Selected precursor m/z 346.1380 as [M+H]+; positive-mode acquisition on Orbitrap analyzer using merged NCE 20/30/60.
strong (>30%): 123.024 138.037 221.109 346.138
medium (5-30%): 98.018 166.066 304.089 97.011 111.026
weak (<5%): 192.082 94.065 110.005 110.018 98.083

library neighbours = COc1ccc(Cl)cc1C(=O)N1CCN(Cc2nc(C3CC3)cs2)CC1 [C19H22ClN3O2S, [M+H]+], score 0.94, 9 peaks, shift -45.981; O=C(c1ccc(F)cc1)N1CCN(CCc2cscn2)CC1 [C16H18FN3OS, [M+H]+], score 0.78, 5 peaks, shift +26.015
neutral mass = 345.1311
formula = C18H20FN3OS
fragments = 221.109 C12H14FN2O+, 138.037 C7H8NS+, 123.024 C7H4FO+
groups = amide; tertiary amine; benzene ring; piperazine; thiazole; aryl fluoride
smiles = O=C(c1ccc(F)cc1)N1CCN(Cc2nc(C3CC3)cs2)CC1
